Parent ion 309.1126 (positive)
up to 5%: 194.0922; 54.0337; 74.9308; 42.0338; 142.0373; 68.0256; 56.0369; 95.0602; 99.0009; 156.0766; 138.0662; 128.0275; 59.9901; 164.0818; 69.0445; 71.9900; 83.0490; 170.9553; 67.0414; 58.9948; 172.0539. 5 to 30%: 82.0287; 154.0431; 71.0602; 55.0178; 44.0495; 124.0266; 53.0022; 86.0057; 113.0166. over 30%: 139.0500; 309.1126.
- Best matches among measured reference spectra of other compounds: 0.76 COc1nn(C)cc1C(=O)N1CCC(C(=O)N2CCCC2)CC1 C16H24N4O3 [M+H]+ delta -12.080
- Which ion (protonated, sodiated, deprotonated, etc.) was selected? [M+H]+
- Uncharged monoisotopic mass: 308.1055
- Possible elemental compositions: C11H18ClFN4O3 (+0.6 ppm), C12H16N6O2S (-0.7 ppm), C7H19F3N6S2 (-3.7 ppm); 24 CHNOPSFCl formulas within 5 ppm
- Determine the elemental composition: C12H16N6O2S
- Elemental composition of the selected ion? C12H17N6O2S+
- Which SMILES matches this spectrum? C1(NC(=O)c2cn(C)nc2OC)CN(c2nnc(C)s2)C1
- Instrument: Orbitrap ID-X, MSn scans merged into one pseudo-MS2
- Collision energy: stepped or merged NCE 20/30/40/60
